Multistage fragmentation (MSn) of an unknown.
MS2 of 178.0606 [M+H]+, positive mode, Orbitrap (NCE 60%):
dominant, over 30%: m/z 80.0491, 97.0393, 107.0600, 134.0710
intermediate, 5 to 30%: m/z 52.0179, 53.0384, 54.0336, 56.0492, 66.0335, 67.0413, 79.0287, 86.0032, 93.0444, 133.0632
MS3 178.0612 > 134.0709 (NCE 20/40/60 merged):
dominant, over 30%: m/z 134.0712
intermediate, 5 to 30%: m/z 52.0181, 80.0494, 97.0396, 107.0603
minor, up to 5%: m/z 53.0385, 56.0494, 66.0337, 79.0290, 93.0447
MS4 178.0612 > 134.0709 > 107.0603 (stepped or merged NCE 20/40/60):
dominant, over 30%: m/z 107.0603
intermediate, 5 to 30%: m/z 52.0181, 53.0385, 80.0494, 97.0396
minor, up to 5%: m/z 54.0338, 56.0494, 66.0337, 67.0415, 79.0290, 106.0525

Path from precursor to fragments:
C8H8N3O2+ -(CO2)-> C7H8N3+ -(CHN)-> C6H7N2+
Which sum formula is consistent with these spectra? C8H7N3O2
Best-matching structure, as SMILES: c1cn2cc(C)nc2c(C(=O)O)n1
